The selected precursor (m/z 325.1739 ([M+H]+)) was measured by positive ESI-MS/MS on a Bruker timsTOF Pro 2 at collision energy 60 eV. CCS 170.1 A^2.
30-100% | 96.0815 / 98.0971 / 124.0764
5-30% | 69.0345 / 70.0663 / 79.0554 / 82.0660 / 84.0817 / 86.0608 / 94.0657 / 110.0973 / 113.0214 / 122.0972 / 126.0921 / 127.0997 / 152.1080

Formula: C14H23F3N2O3
Smiles: O=C1CCCN1C1CCN(CC(O)COCC(F)(F)F)CC1
